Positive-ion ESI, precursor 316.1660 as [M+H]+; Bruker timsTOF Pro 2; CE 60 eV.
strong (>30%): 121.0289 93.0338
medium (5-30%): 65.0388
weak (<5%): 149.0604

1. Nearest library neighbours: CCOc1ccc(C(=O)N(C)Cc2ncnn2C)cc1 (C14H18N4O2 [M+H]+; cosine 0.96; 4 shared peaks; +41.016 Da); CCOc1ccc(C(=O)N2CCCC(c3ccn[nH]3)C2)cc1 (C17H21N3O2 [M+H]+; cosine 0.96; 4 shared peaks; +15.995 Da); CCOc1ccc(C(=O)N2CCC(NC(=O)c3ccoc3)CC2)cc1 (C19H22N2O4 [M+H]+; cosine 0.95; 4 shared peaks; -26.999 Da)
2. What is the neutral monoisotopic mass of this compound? 315.1583
3. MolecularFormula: C17H21N3O3
4. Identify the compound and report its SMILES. CCOc1ccc(C(=O)NC2CCOC2c2cnn(C)c2)cc1
